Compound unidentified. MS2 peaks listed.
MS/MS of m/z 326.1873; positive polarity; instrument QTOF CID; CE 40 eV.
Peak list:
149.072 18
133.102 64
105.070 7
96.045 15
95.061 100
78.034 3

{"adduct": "[M+H]+", "formula": "C19H23N3O2", "smiles": "Cc1ccc(C(C)(C)C(=O)NCCC(=O)Nc2ccncc2)cc1"}
